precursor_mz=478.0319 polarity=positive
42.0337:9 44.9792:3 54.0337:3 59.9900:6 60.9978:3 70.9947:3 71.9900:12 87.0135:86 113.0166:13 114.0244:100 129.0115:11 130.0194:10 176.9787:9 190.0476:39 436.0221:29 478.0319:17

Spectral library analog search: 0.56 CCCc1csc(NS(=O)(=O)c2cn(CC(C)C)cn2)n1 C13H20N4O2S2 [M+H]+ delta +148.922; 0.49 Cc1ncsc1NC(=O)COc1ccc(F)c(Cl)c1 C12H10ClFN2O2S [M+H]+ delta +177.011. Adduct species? [M+H]+. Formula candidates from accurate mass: C22H8FN3O9 (+0.3 ppm), C15H13F6N3O4S2 (-1.1 ppm), C23H10ClF2N5OS (-3.4 ppm), C11H15ClF6N5O3PS (+4.3 ppm), C13H16FNO15S (+4.5 ppm); 219 CHNOPSFCl formulas within 5 ppm. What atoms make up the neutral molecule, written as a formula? C15H13F6N3O4S2. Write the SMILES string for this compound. CC(=O)Nc1nc(C)c(S(=O)(=O)Nc2ccc(C(O)(C(F)(F)F)C(F)(F)F)cc2)s1. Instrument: Orbitrap ID-X. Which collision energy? merged NCE 20/30/60.
